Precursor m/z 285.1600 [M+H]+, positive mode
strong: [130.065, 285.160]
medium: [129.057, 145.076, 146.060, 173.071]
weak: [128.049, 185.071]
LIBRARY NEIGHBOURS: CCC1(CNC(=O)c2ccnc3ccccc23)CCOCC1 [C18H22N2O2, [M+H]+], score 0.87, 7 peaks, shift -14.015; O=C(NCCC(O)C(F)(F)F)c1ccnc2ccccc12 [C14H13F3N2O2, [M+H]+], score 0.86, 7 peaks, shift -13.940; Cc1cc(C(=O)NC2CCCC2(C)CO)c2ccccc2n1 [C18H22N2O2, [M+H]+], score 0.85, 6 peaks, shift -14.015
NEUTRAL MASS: 284.1525
CANDIDATE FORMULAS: C8H22FN6O2P (+0.5 ppm), C17H20N2O2 (+0.9 ppm), C10H20N8S (-1.5 ppm); 12 CHNOPSFCl formulas within 5 ppm
FORMULA: C17H20N2O2
SMILES: O=C(NCC1(CO)CCCC1)c1ccnc2ccccc12
INSTRUMENT: Orbitrap ID-X
COLLISION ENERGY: stepped or merged NCE 20/60
